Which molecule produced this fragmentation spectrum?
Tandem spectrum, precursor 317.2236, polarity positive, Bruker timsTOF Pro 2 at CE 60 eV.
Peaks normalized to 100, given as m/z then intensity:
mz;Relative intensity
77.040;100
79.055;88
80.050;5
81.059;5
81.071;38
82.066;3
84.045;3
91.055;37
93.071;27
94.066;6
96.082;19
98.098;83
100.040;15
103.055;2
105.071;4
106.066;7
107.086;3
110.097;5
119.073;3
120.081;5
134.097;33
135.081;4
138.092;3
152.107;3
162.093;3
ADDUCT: [M+H]+
FORMULA: C19H28N2O2
GROUPS: amide
SMILES: CC(C)(C)c1cnc(CCC(=O)N2CC3(CCC3)C2C2CC2)o1
